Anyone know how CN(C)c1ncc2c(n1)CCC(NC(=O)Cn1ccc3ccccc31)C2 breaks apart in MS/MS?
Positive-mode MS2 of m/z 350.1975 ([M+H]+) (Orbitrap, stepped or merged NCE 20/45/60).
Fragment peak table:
S (over 30%): 176.1181, 350.1974
M (5 to 30%): 130.0649, 161.0946, 174.1026
W (up to 5%): 71.0602, 106.0649, 132.0679, 133.0758, 149.1071, 165.0658
